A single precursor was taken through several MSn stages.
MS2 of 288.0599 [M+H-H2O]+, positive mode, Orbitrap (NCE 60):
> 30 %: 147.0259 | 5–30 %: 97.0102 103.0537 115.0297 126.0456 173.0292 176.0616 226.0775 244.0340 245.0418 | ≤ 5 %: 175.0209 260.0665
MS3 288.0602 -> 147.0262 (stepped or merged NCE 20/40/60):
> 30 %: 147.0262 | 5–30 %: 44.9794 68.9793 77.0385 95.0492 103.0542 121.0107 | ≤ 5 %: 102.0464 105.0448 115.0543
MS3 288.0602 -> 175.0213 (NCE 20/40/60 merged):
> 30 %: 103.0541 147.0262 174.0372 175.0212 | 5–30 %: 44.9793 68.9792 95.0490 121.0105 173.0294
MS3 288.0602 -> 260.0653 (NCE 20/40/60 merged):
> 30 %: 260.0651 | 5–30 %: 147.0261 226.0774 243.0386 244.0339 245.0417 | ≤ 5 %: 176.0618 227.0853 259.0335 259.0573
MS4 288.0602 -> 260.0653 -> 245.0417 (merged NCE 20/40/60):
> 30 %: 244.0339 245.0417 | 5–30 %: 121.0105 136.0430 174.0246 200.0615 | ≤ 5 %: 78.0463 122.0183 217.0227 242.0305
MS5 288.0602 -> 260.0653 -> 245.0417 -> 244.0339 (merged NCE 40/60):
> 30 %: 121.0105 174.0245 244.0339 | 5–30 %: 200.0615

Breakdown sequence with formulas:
C14H11FN3OS+ -(C5H4FN3O)-> C9H7S+
C14H11FN3OS+ -(C4H4FN3)-> C10H7OS+
C14H11FN3OS+ -(CO)-> C13H11FN3S+ -(CH3)-> C12H8FN3S+ -(H)-> C12H7FN3S+
So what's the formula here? C14H12FN3O2S. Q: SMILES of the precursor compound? OC(CNc1ncc(F)cn1)(c1ccoc1)c1cccs1.
